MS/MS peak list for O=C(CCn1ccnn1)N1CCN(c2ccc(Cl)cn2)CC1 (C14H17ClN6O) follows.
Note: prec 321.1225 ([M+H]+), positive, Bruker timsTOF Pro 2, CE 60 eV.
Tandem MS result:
- strong (> 30 %): 155.0376 [C7H8ClN2+], 111.9953 [C5H3ClN+]
- medium (5–30 %): 182.0524, 181.0543 [C9H10ClN2+], 166.0300, 165.0220, 153.0225 [C7H6ClN2+], 141.0211, 139.0068 [C6H4ClN2+], 130.0075, 129.0212, 119.0612 [C7H7N2+], 76.0184 [C5H2N+]
- weak (≤ 5 %): 154.0186, 152.0261, 145.0760, 144.0686 [C9H8N2+], 128.0273, 127.0197, 92.0509 [C6H6N+]
Ion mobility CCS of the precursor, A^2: 166.0
